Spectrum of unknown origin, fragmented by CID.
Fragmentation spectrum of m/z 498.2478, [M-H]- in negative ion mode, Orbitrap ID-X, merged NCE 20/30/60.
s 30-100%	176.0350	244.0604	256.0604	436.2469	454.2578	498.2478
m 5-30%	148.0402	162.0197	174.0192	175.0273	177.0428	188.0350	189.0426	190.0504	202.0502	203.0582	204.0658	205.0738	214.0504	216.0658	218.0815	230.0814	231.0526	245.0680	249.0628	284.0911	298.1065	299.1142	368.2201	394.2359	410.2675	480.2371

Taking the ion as [M-H]-, the neutral mass is 498.2478 + 1.0073 = 499.2551 Da.
Accurate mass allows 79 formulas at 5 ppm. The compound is C28H37NO7 (-3.9 ppm, 11 rings plus double bonds).
Peak-by-peak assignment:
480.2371 C28H34NO6-, loss of water (H2O)
454.2578 C27H36NO5-, loss of carbon dioxide (CO2)
436.2469 C27H34NO4-, loss of CH2O3
256.0604 C14H10NO4-, loss of C14H26O3
244.0604 C13H10NO4-, loss of C15H26O3
230.0814 C13H12NO3-, loss of C15H24O4
176.0350 C9H6NO3-, loss of C19H30O4
Suggested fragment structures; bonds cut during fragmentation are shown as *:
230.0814 *CC(C)=CCc1c(O)cc2c(c1O)CN(*)C2=O
176.0350 *Cc1c(O)cc2c(c1O)CN(*)C2=O
What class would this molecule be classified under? Carboxylic acids and derivatives / Amino acids, peptides, and analogues
Match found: C28H37NO7 / CC(C)=CCCC(C)=CCCC(C)=CCc1c(O)cc2c(c1O)CN(C(CCC(=O)O)C(=O)O)C2=O
